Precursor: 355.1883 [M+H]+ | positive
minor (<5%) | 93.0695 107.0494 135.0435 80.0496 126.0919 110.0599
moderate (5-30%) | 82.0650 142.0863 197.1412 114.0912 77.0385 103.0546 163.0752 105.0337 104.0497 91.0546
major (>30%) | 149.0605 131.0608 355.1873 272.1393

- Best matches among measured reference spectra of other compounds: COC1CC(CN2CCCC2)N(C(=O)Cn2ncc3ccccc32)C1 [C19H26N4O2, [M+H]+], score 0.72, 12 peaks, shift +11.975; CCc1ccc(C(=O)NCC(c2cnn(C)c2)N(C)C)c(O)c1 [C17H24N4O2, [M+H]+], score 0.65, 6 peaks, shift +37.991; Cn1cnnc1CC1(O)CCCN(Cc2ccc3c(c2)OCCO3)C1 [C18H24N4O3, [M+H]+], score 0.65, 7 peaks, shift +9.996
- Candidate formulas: C15H31FN2O2S2 (-0.2 ppm), C18H22N6O2 (+1.7 ppm), C13H20F2N10 (-8.5 ppm); 52 CHNOPSFCl formulas within 10 ppm
- MolecularFormula: C18H22N6O2
- What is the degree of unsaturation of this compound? 11
- Compound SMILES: COC1CC(Cn2ccc(N)n2)N(C(=O)Cn2ncc3ccccc32)C1
- Instrument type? Bruker timsTOF Pro 2
- Collision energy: 20/40/60 eV combined
- Collision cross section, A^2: 180.5
